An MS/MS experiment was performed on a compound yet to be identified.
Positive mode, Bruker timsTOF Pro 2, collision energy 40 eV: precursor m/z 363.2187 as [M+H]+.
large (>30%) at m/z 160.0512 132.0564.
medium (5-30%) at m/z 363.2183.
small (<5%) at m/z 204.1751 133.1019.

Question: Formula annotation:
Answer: C22H26N4O
Question: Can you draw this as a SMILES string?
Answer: Cc1nc2c(C(=O)N3CCC(Cc4ccc(C(C)C)cc4)C3)ccnc2[nH]1
